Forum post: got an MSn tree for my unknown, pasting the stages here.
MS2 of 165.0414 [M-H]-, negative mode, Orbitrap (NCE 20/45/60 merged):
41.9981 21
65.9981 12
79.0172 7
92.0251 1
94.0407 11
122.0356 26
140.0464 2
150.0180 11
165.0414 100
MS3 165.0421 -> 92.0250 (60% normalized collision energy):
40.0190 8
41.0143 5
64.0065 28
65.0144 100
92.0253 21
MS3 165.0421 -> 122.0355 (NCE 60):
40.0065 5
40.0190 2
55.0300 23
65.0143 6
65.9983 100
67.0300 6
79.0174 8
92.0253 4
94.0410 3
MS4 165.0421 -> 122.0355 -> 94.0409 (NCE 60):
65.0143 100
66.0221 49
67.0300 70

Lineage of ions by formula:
C6H5N4O2- -(CHNO)-> C5H4N3O- -(CO)-> C4H4N3-
Q: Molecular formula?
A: C6H6N4O2
Q: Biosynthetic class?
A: Alkaloids / Pseudoalkaloids / Purine alkaloids
Q: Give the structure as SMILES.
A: c12nc[nH]c1c(=O)[nH]c(=O)n2C
Q: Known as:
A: 3-Methylxanthine
